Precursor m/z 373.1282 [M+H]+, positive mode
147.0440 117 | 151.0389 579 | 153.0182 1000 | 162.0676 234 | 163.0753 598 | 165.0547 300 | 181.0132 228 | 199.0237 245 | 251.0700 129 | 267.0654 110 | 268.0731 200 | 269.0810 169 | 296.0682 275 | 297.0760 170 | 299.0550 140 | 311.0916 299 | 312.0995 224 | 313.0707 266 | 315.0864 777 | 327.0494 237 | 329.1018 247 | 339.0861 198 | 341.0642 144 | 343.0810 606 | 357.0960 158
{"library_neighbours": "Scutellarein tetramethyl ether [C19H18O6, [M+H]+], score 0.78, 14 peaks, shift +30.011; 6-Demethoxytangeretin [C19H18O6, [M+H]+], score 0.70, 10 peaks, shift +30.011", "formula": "C20H20O7", "precursor_ion": "C20H21O7+", "fragments": "343.0810 C18H15O7+; 315.0864 C17H15O6+; 153.0182 C7H5O4+", "diagnostic_ions": "153.0182 = flavonoid A-ring RDA ion (1,3A+)", "np_class": "Shikimates and Phenylpropanoids > Flavonoids > Flavones", "groups": "methoxy, benzene ring", "smiles": "COc1ccc(-c2cc(=O)c3c(OC)c(OC)c(OC)cc3o2)cc1OC", "name": "Sinensetin", "main_genus": "Citrus", "instrument": "Orbitrap ID-X", "collision_energy": "NCE 60%"}
